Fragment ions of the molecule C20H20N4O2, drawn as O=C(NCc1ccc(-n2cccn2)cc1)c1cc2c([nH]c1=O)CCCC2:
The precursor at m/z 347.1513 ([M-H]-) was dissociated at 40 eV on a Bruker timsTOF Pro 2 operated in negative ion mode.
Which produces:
strong (>30%): 148.0767 347.1505
medium (5-30%): 120.0457 144.0458 146.0614 176.0710 329.1412
weak (<5%): 143.0612
